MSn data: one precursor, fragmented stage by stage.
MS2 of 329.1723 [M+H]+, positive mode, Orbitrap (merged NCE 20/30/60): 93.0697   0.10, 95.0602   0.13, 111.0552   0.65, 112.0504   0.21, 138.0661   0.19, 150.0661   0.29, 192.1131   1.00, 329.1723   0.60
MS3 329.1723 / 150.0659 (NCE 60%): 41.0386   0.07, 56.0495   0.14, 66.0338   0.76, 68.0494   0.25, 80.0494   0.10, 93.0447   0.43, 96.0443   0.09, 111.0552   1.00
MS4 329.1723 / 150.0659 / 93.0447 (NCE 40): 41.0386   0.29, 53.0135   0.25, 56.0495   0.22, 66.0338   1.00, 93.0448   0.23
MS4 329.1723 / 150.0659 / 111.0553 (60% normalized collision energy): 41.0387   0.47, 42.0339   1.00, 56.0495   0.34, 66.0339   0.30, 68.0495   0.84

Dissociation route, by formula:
C16H21N6O2+, minus C9H13N3O gives C7H8N3O+, minus C2H3NO gives C5H5N2+
C16H21N6O2+, minus C9H13N3O gives C7H8N3O+, minus C2HN gives C5H7N2O+
formula	C16H20N6O2
smiles	c1(C(=O)N2CCC(C3CC3)C2c2n[nH]c(=O)n2C)nccc(C)n1
name	3-[3-cyclopropyl-1-(4-methylpyrimidine-2-carbonyl)pyrrolidin-2-yl]-4-methyl-4,5-dihydro-1H-1,2,4-triazol-5-one
